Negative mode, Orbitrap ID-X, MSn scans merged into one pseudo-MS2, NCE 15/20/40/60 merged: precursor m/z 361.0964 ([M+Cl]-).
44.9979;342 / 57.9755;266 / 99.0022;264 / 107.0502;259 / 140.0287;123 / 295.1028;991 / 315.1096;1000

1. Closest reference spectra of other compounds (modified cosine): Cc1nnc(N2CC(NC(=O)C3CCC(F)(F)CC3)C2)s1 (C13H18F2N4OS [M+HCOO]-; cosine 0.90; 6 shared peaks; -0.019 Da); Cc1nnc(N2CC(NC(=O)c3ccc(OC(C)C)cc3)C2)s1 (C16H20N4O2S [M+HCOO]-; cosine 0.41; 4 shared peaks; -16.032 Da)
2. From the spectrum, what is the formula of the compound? C18H18N2O4
3. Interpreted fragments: 107.0502 C7H7O-
4. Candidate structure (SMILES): CC(O)(CNC(=O)c1cc(-c2ccccc2)on1)Cc1ccco1
